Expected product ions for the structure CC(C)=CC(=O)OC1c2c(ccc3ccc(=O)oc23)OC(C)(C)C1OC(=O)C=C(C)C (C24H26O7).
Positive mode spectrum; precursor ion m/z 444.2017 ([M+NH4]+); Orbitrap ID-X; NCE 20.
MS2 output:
strong, >30%: 83.049 [C5H7O+]; 327.123 [C19H19O5+] | medium, 5-30%: 227.071 [C14H11O3+] | weak, <5%: 245.081 [C14H13O4+]; 281.118 [C18H17O3+]
